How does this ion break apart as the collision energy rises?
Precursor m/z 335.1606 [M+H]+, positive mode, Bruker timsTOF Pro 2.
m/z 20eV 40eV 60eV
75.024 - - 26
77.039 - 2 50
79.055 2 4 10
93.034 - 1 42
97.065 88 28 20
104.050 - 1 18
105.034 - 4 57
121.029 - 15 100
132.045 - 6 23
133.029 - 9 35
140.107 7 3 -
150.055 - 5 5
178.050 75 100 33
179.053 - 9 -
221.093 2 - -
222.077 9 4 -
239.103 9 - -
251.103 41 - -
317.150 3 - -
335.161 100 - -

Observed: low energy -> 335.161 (C17H23N2O5+) base peak; high energy -> 121.029 (C7H5O2+) base peak.
{"fragments": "251.103 C12H15N2O4+, 178.050 C9H8NO3+, 133.029 C8H5O2+, 132.045 C8H6NO+, 121.029 C7H5O2+, 105.034 C7H5O+, 104.050 C7H6N+, 97.065 C6H9O+", "formula": "C17H22N2O5", "smiles": "NC(=O)COc1cccc(C(=O)N2CCOC3(CCCOC3)C2)c1"}
